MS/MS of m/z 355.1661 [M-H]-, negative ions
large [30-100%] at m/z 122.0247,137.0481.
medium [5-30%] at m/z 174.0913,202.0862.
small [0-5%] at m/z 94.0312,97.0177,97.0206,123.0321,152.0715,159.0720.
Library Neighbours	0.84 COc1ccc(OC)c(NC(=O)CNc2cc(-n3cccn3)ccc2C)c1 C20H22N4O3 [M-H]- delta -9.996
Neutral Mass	356.1736
Formula	C20H24N2O4
Smiles	O(C)c1ccc(OC)cc1NC(=O)CCC(=O)NC(C)c1ccccc1
Instrument	Bruker timsTOF Pro 2
Collision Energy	40 eV
Ccs	186.2
